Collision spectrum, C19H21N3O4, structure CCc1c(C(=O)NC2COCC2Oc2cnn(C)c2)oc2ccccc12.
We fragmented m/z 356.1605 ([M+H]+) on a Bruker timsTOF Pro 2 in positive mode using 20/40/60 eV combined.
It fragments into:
173.060 100
356.160 41
117.070 28
115.055 19
127.055 14
167.082 12
145.065 11
91.054 9
CCS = 184.2
